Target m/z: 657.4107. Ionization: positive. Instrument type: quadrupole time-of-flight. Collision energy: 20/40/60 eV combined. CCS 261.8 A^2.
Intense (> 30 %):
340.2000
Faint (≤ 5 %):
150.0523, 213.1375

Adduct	[2M+Na]+
Formula	C18H27N3O2
Groups	primary amine; urea; benzene ring; piperidine
Smiles	NCC1(c2ccccc2)CCN(C(=O)NCC2CCCO2)CC1
